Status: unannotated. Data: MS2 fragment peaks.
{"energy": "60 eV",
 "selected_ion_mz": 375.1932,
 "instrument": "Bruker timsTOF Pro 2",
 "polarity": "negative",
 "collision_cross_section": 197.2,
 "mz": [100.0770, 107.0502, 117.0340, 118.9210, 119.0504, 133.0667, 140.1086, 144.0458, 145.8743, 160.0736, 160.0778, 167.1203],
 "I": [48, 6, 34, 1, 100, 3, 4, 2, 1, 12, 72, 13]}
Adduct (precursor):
[M+HCOO]-
Neutral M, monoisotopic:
330.1943
Composition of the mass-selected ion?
C20H27N2O5-
List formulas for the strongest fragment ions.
160.0778 C10H10NO-, 119.0504 C8H7O-, 100.0770 C5H10NO-
Q: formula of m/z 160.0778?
C10H10NO-
How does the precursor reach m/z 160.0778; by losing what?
C10H17NO4
Which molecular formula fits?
C19H26N2O3
What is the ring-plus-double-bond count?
8
Please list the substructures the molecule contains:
amide, benzene ring, furan
Any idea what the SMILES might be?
C(C)(C)(C)C(=O)NCCCC(=O)NC(C)c1cc2ccccc2o1
